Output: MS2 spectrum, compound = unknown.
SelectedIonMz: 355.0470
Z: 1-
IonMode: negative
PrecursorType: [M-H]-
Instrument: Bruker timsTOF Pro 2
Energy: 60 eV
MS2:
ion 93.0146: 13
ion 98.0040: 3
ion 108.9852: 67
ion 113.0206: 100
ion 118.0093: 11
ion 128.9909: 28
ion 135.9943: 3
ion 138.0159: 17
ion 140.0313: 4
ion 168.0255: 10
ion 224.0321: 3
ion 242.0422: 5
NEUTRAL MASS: 356.0539
PRECURSOR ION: C16H11ClF3N2O2-
FRAGMENTS: 128.9909 C6H3ClF-, 113.0206 C6H3F2-, 108.9852 C6H2Cl-
FORMULA: C16H12ClF3N2O2
RDBE: 10
GROUPS: amide, benzene ring, aryl fluoride, aryl chloride
SMILES: CNC(=O)C(NC(=O)c1ccc(Cl)cc1F)c1ccc(F)c(F)c1
